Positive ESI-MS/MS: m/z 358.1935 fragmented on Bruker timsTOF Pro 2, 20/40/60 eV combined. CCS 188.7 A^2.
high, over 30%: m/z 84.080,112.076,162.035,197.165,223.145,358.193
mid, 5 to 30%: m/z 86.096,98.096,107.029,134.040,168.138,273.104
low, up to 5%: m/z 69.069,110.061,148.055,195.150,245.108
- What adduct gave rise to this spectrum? [M+H]+
- What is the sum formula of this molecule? C20H24FN3O2
- Compound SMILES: O=C(c1cc2cc(F)ccc2[nH]1)N1CCC(C(=O)N2CCCCC2)CC1
